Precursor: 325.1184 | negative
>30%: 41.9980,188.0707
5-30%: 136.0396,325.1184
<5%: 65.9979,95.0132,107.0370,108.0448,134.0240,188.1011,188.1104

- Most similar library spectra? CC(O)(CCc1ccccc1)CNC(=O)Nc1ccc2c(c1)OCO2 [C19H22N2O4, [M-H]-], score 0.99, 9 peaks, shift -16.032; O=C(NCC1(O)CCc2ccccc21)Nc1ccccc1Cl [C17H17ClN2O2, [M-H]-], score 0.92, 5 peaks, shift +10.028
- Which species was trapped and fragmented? [M-H]-
- Possible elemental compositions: C12H19N6O3P (+0.2 ppm), C18H18N2O4 (-3.0 ppm), C9H20FN6O4P (-3.3 ppm); 27 CHNOPSFCl formulas within 5 ppm
- State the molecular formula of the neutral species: C18H18N2O4
- Major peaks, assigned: 188.0707 C11H10NO2-; 136.0396 C7H6NO2-; 41.9980 CNO-
- Tentative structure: O=C(NCC1(O)CCc2ccccc21)Nc1ccc2c(c1)OCO2
- Which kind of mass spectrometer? Orbitrap ID-X
- Energy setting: NCE 15/20/60 merged
